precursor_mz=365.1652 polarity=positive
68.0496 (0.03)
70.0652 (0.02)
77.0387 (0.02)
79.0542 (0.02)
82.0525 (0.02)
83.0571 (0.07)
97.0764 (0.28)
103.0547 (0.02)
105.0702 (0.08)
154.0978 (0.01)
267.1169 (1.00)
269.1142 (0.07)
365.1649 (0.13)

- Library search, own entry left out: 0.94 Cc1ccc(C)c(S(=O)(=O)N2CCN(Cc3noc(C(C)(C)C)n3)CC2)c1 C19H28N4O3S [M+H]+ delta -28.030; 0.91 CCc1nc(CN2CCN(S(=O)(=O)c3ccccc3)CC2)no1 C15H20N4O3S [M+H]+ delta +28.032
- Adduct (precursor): [M+H]+
- Which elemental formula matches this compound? C17H24N4O3S
- Output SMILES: CCc1nc(CN2CCN(S(=O)(=O)c3ccccc3CC)CC2)no1
- Instrument: Bruker timsTOF Pro 2
- Collision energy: stepped 20/40/60 eV
- Collision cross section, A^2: 187.1
